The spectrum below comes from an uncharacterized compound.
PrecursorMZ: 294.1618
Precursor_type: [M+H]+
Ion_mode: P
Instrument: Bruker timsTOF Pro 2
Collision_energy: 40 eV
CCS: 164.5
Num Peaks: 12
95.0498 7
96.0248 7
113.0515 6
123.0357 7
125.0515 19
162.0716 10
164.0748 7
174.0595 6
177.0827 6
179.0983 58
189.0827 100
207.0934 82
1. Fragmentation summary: 207.0934 C11H12FN2O+; 189.0827 C11H10FN2+; 179.0983 C10H12FN2+; 164.0748 C9H9FN2+; 162.0716 C10H9FN+; 125.0515 C6H6FN2+; 123.0357 C6H4FN2+; 96.0248 C5H3FN+
2. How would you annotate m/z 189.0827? C11H10FN2+
3. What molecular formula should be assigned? C15H20FN3O2
4. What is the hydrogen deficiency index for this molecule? 7
5. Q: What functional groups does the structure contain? amide, aniline nitrogen, pyridine, morpholine, pyrrolidine, aryl fluoride
6. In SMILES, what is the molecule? CC1CN(c2ncccc2F)CC1C(=O)N1CCOCC1
